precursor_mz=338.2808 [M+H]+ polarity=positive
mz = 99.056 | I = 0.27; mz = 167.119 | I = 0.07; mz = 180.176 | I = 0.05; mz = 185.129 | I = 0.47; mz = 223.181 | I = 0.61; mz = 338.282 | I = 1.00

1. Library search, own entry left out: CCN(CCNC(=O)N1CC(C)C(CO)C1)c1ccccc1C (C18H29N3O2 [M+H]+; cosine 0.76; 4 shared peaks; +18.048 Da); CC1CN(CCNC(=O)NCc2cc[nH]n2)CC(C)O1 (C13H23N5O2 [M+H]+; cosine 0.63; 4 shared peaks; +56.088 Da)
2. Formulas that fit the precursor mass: C12H35N9S (-0.3 ppm), C16H36FN3O3 (-1.6 ppm), C19H35N3O2 (+1.8 ppm), C14H33F2N7 (-9.0 ppm), C15H31N9 (+9.7 ppm); 8 CHNOPSFCl formulas within 10 ppm
3. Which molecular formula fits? C19H35N3O2
4. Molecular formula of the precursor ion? C19H36N3O2+
5. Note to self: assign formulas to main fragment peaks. 223.181 C13H23N2O+; 185.129 C9H17N2O2+; 180.176 C12H22N+; 167.119 C9H15N2O+; 99.056 C4H7N2O+
6. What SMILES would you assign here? CC1(O)CCN(C(=O)NCCN2CCC3(CCCCC3)CC2)CC1
7. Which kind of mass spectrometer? Bruker timsTOF Pro 2
8. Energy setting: stepped 20/40/60 eV
9. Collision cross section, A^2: 191.1
